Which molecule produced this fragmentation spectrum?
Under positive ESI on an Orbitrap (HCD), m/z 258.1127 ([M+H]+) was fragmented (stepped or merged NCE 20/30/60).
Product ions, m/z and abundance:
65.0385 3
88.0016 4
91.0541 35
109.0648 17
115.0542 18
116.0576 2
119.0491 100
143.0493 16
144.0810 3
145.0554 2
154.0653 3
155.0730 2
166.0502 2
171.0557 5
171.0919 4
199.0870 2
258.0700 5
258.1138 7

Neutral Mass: 257.1052
Precursor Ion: C15H16NO3+
Fragments: 154.0653 C11H8N+, 119.0491 C8H7O+, 91.0541 C7H7+, 65.0385 C5H5+
Formula: C15H15NO3
Rdbe: 9
Class: Organooxygen compounds / Carbonyl compounds
Groups: carboxylic acid; ketone; benzene ring
Smiles: Cc1ccc(C(=O)c2ccc(CC(=O)O)n2C)cc1
Name: tolmetin
